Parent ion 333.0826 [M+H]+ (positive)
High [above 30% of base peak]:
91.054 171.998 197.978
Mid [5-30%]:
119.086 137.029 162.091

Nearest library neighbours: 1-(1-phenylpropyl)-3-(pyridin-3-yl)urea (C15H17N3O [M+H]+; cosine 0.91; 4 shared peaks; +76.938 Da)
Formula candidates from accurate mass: C17H17ClN2OS (+0.9 ppm), C15H19ClFO3P (+2.7 ppm), C11H18F2O7S (+3.6 ppm), C22H14ClF (-4.5 ppm); 44 CHNOPSFCl formulas within 5 ppm
Determine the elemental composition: C17H17ClN2OS
Ring/double-bond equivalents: 10
Identify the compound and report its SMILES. c1(C(C)CNC(=O)c2cc3sc(Cl)cc3n2C)ccccc1
Instrument: Orbitrap ID-X
Collision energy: 30% (normalized)
